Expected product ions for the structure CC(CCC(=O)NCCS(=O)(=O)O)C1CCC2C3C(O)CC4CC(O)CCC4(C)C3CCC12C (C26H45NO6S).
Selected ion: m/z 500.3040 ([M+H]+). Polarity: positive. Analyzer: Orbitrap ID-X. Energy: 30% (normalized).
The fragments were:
72.0803 (999), 126.0214 (489), 147.1164 (78), 149.1322 (87), 161.1320 (138), 175.1476 (149), 189.1627 (125), 201.1632 (275), 208.0631 (245), 215.1791 (251), 288.1261 (86), 321.2574 (124), 339.2680 (259), 464.2828 (203)
